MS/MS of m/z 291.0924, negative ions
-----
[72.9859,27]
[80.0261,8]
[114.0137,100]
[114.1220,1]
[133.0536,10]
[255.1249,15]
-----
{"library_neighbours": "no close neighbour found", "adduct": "[M-H]-", "neutral_mass": "292.0994", "candidate_formulas": "C13H16N4O2S (+1.0 ppm), C8H19F2N2O5P (-1.0 ppm), C12H20O6S (+5.5 ppm); 39 CHNOPSFCl formulas within 10 ppm", "formula": "C13H16N4O2S", "fragments": "114.0137 C3H4N3S-", "smiles": "c1(C)nnc(NC(=O)NCc2cccc(COC)c2)s1", "instrument": "Bruker timsTOF Pro 2", "collision_energy": "40 eV", "ccs": "183.8"}
